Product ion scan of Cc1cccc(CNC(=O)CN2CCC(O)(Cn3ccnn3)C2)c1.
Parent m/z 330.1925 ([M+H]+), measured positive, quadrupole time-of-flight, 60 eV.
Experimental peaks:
67.054 0.03 <C5H7+>
68.050 0.02 <C4H6N+>
70.065 0.08 <C4H8N+>
77.038 0.30 <C6H5+>
79.054 0.23 <C6H7+>
80.050 0.04 <C5H6N+>
81.057 0.02 <C5H7N+>
82.065 0.19 <C5H8N+>
84.044 0.05 <C4H6NO+>
94.066 0.09 <C6H8N+>
95.073 0.07 <C6H9N+>
96.044 0.03 <C5H6NO+>
96.081 0.48 <C6H10N+>
98.060 0.14 <C5H8NO+>
103.055 0.15 <C8H7+>
105.070 1.00 <C8H9+>
112.076 0.35 <C6H10NO+>
CCS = 186.3
